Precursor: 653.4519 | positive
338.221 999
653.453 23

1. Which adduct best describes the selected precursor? [2M+Na]+
2. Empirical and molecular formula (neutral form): C19H29N3O
3. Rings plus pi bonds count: 7
4. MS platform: Bruker timsTOF Pro 2
5. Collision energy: stepped 20/40/60 eV
6. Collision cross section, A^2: 266.3
